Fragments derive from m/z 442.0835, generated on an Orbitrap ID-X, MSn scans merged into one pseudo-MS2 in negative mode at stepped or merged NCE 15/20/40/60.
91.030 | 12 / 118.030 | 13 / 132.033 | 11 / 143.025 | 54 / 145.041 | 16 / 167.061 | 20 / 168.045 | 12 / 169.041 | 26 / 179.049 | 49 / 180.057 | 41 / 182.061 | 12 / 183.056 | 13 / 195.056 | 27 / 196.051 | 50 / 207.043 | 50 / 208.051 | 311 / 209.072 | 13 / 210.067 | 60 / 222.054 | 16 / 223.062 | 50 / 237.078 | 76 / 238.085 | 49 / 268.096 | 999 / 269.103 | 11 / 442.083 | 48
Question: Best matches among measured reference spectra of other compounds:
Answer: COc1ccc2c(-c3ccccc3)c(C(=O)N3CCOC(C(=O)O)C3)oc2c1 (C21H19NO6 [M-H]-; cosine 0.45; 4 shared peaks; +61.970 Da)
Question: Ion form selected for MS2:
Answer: [M-H]-
Question: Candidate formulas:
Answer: C12H23F2NO12S (-0.3 ppm), C21H19Cl2N5O2 (-1.8 ppm), C21H22N3O2PS2 (+3.8 ppm); 152 CHNOPSFCl formulas within 5 ppm
Question: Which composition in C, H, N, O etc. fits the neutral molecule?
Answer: C21H19Cl2N5O2
Question: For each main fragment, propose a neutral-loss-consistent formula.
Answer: 237.078 C13H9N4O-; 210.067 C12H8N3O-; 208.051 C12H6N3O-
Question: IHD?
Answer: 14
Question: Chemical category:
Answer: Organoheterocyclic compounds > Benzopyrazoles > Indazoles
Question: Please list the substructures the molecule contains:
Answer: alcohol; benzene ring; pyridine; pyrazole; aryl chloride
Question: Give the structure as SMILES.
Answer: c1(Cl)cncc(Cl)c1C(C)Oc1ccc2[nH]nc(C=Cc3cnn(CCO)c3)c2c1
